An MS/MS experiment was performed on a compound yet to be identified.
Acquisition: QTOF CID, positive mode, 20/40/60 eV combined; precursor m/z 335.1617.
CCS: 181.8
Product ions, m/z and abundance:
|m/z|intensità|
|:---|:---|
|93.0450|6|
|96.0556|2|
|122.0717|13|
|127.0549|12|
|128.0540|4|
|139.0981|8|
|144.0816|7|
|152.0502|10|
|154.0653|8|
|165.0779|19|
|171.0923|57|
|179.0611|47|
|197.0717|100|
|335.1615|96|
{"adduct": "[M+H]+", "formula": "C18H18N6O", "smiles": "O=C(Nc1cccnc1-c1ccccc1)NC1CCc2ncnn2C1"}
